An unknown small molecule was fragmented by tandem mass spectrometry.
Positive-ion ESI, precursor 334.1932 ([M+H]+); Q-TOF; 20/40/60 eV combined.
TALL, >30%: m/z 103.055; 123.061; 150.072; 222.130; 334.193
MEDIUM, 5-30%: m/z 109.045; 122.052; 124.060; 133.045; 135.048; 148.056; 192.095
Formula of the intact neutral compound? C18H24FN3O2
Structure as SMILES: O1CC(C)(C)N(Cc2noc(C(C)C)n2)CC1c1cccc(F)c1
So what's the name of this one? 2-(3-fluorophenyl)-5,5-dimethyl-4-{[5-(propan-2-yl)-1,2,4-oxadiazol-3-yl]methyl}morpholine
